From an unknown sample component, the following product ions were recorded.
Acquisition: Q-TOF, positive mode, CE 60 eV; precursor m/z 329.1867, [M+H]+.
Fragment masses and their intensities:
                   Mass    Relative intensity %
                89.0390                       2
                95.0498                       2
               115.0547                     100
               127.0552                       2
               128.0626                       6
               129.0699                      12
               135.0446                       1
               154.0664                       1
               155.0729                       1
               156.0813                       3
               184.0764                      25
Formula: C19H24N2O3
Best-matching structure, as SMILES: Cn1c(C(=O)NCC(O)C2CCOCC2)ccc1-c1ccccc1
Which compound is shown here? N-[2-hydroxy-2-(oxan-4-yl)ethyl]-1-methyl-5-phenyl-1H-pyrrole-2-carboxamide
